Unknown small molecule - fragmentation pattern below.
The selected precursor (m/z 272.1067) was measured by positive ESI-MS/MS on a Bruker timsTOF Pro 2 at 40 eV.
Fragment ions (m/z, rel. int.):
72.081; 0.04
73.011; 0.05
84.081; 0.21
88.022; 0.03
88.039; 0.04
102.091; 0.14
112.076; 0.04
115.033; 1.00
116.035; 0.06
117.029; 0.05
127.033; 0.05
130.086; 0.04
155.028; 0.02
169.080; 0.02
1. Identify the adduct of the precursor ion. [M+H]+
2. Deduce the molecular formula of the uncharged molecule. C11H17N3O3S
3. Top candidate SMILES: CCCC(NCC(=O)Nc1nc(C)cs1)C(=O)O
